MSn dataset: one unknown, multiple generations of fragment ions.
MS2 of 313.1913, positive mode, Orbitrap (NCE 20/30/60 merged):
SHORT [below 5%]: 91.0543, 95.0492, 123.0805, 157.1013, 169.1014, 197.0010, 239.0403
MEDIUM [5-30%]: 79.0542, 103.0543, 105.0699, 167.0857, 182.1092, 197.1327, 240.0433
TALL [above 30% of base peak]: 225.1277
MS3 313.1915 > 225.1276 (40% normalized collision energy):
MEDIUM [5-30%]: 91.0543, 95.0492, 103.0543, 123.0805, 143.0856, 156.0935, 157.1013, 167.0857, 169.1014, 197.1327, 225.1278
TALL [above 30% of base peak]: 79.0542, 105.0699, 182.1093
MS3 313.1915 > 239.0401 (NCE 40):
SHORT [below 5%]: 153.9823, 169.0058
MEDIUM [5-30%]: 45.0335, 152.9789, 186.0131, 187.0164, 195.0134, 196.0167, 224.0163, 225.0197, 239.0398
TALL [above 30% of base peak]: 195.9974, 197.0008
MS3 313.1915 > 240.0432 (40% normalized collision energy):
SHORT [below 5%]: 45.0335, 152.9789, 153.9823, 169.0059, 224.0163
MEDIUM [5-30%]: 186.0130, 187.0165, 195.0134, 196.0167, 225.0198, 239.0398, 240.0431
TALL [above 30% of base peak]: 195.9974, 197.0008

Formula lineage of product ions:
C19H25N2O2+ -(C3H8N2O)-> C16H17O+
ADDUCT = [M+H]+
FORMULA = C19H24N2O2
SMILES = Cc1cc(C)cc(Oc2ccc(CNC(=O)C(C)N)cc2C)c1
